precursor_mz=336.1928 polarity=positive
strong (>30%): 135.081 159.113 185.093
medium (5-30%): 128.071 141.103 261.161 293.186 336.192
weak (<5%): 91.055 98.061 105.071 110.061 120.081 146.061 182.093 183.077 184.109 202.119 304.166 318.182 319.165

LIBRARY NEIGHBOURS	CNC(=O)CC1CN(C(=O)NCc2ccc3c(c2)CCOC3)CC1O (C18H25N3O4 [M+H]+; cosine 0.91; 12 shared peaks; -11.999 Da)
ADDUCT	[M+H]+
FORMULA	C17H25N3O4
PRECURSOR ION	C17H26N3O4+
GROUPS	amide; alcohol; methoxy; urea; benzene ring; pyrrolidine
SMILES	c1cc(CNC(=O)N2CC(O)C(CC(=O)NC)C2)ccc1COC
NAME	rac-(3R,4S)-3-hydroxy-N-{[4-(methoxymethyl)phenyl]methyl}-4-[(methylcarbamoyl)methyl]pyrrolidine-1-carboxamide
INSTRUMENT	Bruker timsTOF Pro 2
COLLISION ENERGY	20 eV
CCS	178.7
